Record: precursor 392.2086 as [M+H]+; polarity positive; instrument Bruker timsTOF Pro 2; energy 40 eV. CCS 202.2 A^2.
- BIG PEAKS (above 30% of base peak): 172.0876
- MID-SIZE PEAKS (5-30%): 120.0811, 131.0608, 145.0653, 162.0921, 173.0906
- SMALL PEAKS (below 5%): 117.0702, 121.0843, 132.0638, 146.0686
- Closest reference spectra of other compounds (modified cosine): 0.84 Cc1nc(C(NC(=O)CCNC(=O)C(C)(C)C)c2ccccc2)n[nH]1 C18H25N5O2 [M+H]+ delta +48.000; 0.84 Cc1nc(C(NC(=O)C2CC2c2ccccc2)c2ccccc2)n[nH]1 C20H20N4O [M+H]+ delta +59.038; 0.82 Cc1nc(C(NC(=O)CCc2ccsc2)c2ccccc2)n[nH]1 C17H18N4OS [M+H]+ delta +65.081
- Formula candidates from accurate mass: C22H25N5O2 (+1.3 ppm), C15H30N5O5P (+7.3 ppm), C15H32ClF2N3O4 (-9.2 ppm); 64 CHNOPSFCl formulas within 10 ppm
- Best-fit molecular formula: C22H25N5O2
- Interpreted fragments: 172.0876 C10H10N3+; 145.0653 C10H9O+; 120.0811 C8H10N+
- Contained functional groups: amide; benzene ring
- Give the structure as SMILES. Cc1ccc(C(CC(=O)NC(c2ccccc2)c2n[nH]c(C)n2)NC(C)=O)cc1
